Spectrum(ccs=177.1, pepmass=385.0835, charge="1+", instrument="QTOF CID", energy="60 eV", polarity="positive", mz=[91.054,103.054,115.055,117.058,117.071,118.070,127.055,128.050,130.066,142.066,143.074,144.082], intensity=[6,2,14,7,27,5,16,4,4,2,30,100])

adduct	[M+H]+
formula	C17H15F3N2O3S
fragments	130.066 C9H8N+
diagnostic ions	130.066 = indolylmethyl (quinolinium)
groups	sulfonamide, benzene ring, indole, trifluoromethyl
smiles	O=S(=O)(NCCc1c[nH]c2ccccc12)c1ccccc1OC(F)(F)F
